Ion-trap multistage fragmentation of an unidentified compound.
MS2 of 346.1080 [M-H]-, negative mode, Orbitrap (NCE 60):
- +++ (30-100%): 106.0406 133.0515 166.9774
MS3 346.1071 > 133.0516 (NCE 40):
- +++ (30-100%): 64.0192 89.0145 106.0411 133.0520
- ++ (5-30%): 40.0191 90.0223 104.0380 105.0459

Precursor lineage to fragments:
C16H17ClN5O2- -(C10H12ClNO2)-> C6H5N4-
1. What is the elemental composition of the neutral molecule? C16H18ClN5O2
2. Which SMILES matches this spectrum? CCOc1c(Cl)cc(CNc2ccc3nc(C)nn3n2)cc1OC
